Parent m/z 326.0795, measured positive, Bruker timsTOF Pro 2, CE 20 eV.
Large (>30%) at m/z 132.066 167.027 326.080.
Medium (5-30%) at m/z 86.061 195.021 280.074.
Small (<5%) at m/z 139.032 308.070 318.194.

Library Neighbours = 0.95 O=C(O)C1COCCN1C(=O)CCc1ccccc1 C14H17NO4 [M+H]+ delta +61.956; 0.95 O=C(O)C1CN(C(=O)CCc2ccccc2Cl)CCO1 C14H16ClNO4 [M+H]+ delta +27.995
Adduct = [M+H]+
Candidate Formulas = C9H19F3NO4PS (-0.7 ppm), C15H16ClNO5 (+1.6 ppm), C10H13F6NO4 (-8.2 ppm); 76 CHNOPSFCl formulas within 10 ppm
Formula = C15H16ClNO5
Smiles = O=C(O)C1COCCN1C(=O)C1COc2ccc(Cl)cc2C1
